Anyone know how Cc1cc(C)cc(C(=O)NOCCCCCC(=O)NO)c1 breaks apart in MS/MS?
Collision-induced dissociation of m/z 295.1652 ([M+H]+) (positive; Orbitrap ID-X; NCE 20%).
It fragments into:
> 69.070, 3.4
> 115.075, 5.3
> 130.086, 5.4
> 133.065, 100.0
